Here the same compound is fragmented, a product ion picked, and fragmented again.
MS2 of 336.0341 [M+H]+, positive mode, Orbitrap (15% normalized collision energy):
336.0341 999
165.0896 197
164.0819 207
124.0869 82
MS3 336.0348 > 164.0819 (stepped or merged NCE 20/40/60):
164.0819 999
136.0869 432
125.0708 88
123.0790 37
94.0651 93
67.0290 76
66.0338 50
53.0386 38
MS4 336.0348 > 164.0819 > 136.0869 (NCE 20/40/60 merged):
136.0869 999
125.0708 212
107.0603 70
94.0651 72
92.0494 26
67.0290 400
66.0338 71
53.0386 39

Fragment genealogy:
C14H15BrN3O2+ -(C6H5BrO)-> C8H10N3O+ -(CO)-> C7H10N3+
Q: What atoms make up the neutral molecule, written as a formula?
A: C14H14BrN3O2
Q: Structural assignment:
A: Cc1cc(C)nc(NC(=O)COc2ccc(Br)cc2)n1
